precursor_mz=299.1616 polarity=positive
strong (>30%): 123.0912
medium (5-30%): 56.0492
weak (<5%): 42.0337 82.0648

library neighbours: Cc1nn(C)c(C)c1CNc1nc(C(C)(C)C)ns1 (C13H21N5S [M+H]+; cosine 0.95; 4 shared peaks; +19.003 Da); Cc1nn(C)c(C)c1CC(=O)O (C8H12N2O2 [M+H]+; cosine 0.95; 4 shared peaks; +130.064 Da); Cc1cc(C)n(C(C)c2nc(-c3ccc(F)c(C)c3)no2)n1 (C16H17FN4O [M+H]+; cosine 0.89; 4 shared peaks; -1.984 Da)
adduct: [M+H]+
formula: C15H18N6O
smiles: Cc1nn(C)c(C)c1CC(C)c1nc(-c2cnccn2)no1
instrument: Orbitrap ID-X
collision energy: NCE 60%
